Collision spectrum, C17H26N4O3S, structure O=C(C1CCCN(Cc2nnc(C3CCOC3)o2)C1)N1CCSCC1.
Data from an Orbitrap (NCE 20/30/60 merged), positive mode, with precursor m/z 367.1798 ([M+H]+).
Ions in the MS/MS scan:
96.081 = 4 "C6H10N+"
98.096 = 13 "C6H12N+"
116.053 = 10 "C5H10NS+"
124.076 = 4 "C7H10NO+"
126.091 = 12 "C7H12NO+"
184.079 = 12 "C9H14NOS+"
227.121 = 100 "C11H19N2OS+"
367.179 = 45 "C17H27N4O3S+"
